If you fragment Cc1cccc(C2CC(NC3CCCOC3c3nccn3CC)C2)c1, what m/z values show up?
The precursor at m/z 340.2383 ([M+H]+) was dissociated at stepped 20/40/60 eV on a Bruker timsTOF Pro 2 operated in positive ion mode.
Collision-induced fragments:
mz,intensity,formula
81.0451,11,C4H5N2+
82.0526,11,C4H6N2+
91.0547,6,C7H7+
105.0705,21,C8H9+
109.0768,31,C6H9N2+
111.0914,6,C6H11N2+
115.0550,6,C9H7+
117.0705,9,C9H9+
129.0705,7,C10H9+
130.0783,16,C10H10+
137.0717,5,C7H9N2O+
145.1020,25,C11H13+
149.1080,5,C9H13N2+
151.0874,14,C8H11N2O+
179.1186,76,C10H15N2O+
340.2392,100,C21H30N3O+
CCS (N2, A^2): 191.2
